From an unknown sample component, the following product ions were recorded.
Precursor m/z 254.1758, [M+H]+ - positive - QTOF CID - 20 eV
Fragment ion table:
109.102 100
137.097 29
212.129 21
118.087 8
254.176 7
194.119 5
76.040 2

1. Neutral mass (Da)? 253.1678
2. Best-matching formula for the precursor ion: C14H24NO3+
3. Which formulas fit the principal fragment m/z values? 212.129 C11H18NO3+; 194.119 C11H16NO2+; 137.097 C9H13O+; 118.087 C5H12NO2+; 109.102 C8H13+
4. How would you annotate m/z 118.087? C5H12NO2+
5. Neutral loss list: C3H6 (propene) to 212.129
6. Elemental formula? C14H23NO3
7. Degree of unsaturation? 4
8. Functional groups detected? ester, amide
9. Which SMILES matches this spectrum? CC(C)OC(=O)CNC(=O)C1CC2CCC1CC2
